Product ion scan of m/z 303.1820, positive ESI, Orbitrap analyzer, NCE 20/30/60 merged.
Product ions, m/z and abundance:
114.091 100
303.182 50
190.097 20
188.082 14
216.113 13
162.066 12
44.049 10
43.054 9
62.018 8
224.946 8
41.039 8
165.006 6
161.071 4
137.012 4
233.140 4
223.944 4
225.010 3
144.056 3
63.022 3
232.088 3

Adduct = [M+H]+
Formula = C16H22N4O2
Groups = amide, aniline nitrogen, benzene ring
Smiles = CCn1c(=O)c(NCCNC(=O)C(C)C)nc2ccccc21
